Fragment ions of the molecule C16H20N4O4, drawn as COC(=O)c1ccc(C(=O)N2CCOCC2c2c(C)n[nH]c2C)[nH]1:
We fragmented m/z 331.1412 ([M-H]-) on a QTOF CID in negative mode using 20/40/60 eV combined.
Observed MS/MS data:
331.1419:100[C16H19N4O4-] 211.0723:10[C9H11N2O4-] 193.0620:98[C9H9N2O3-] 168.0304:19 149.0357:11[C7H5N2O2-] 137.0719:86[C7H9N2O-] 124.0401:56[C6H6NO2-] 109.0172:9
CCS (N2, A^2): 179.5
